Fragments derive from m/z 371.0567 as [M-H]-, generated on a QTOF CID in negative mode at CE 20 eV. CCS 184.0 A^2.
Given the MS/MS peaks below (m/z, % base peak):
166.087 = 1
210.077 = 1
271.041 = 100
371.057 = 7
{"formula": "C16H18Cl2N2O4", "smiles": "O=C(O)CCC(=O)N1CCCCC1C(=O)Nc1cc(Cl)ccc1Cl"}
